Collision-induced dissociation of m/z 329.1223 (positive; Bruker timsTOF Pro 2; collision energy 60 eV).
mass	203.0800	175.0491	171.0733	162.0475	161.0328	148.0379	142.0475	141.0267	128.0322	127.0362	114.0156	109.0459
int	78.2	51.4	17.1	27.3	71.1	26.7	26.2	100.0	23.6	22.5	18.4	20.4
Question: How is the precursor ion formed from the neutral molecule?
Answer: [M+H]+
Question: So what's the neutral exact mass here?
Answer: 328.1147
Question: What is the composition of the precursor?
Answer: C14H16F3N4O2+
Question: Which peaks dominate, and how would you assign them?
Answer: 203.0800 C9H10F3N2+; 171.0733 C8H9F2N2+; 161.0328 C6H4F3N2+
Question: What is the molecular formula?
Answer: C14H15F3N4O2
Question: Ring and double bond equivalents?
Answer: 8
Question: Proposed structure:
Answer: O=C(Cn1nc(C(F)(F)F)c2c1CCCC2)NCc1ccno1
